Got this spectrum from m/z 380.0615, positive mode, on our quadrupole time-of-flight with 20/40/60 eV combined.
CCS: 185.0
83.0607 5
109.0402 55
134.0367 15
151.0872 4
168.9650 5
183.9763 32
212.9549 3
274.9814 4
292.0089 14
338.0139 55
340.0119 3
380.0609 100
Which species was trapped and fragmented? [M+H]+
Which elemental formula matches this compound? C16H18BrN3O3
Note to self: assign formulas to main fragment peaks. 338.0139 C13H13BrN3O3+; 183.9763 C7H7BrN+; 109.0402 C5H5N2O+
How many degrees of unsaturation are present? 9
Title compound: 2-(2-bromophenyl)-2-{[5-methyl-1-(propan-2-yl)-1H-pyrazol-4-yl]formamido}acetic acid
Report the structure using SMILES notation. Cc1c(C(=O)NC(C(=O)O)c2ccccc2Br)cnn1C(C)C
